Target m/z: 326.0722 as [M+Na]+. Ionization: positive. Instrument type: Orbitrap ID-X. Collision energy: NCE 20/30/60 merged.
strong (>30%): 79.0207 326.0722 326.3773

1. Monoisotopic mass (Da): 303.0831
2. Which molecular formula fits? C12H12F3N3O3
